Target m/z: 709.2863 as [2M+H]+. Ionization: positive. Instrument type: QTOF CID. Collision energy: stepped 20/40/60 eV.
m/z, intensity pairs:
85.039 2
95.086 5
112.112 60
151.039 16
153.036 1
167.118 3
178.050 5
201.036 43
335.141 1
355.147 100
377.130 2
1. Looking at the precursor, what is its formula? C34H41F4N4O8+
2. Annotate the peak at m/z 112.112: C7H14N+
3. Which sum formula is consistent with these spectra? C17H20F2N2O4
4. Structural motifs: urea, benzene ring
5. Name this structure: 3-({[1,1'-bi(cyclopropane)]-1-yl}methyl)-1-{[6-(difluoromethoxy)-1,3-dioxaindan-5-yl]methyl}urea
6. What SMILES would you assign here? O=C(NCc1cc2c(cc1OC(F)F)OCO2)NCC1(C2CC2)CC1
